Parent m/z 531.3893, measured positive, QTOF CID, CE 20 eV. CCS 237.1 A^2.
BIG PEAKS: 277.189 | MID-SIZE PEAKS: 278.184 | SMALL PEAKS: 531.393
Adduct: [2M+Na]+
Formula: C14H26N2O2
Rdbe: 3
